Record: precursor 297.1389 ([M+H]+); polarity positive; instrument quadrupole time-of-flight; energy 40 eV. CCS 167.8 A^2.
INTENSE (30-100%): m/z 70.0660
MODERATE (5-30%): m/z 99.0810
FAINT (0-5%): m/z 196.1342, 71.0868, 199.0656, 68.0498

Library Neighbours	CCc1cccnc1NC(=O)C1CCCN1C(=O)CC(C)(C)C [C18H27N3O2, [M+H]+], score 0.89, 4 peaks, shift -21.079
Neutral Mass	296.1307
Candidate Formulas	C21H16N2 (+0.9 ppm), C13H20N4O2S (+3.1 ppm), C12H24O6S (+7.6 ppm); 28 CHNOPSFCl formulas within 10 ppm
Formula	C13H20N4O2S
Fragments	99.0810 C6H11O+, 70.0660 C4H8N+
Groups	amide; pyrrolidine
Name	1-(3,3-dimethylbutanoyl)-N-(1,3,4-thiadiazol-2-yl)pyrrolidine-2-carboxamide
Smiles	CC(C)(C)CC(=O)N1CCCC1C(=O)Nc1nncs1
